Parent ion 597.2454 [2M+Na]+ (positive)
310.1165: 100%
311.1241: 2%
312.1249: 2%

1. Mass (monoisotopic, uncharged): 287.1270
2. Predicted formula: C15H17N3O3
3. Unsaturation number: 9
4. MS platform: Bruker timsTOF Pro 2
5. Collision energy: 20 eV
6. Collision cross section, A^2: 262.1
